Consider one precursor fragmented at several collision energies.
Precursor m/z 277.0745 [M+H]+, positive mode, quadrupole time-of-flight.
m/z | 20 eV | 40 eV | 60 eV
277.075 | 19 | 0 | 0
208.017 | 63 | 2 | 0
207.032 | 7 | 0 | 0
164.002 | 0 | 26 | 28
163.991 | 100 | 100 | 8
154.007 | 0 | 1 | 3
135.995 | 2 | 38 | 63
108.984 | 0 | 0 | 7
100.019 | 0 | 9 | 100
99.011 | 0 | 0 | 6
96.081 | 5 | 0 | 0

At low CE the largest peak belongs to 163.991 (C8H3ClNO+); by high CE, 100.019 (C7H2N+) is largest.
1. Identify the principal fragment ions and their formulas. 208.017 C10H7ClNO2+, 164.002 C9H5ClO+, 163.991 C8H3ClNO+, 135.995 C7H3ClN+, 100.019 C7H2N+
2. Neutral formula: C14H13ClN2O2
3. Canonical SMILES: N#Cc1ccc(Cl)c(C(=O)N2CCOCC23CC3)c1
